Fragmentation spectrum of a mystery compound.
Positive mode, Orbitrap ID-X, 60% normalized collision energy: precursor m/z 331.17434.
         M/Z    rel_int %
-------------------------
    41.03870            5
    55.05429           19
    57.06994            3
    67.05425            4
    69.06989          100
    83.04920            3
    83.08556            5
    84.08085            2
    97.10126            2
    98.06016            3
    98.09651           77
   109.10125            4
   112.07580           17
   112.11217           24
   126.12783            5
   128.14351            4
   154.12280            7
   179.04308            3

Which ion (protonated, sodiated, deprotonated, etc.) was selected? [M+H]+. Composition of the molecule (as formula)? C15H21F3N4O. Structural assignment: CC1CCN(C(=O)NCc2nccc(C(F)(F)F)n2)CC1(C)C.
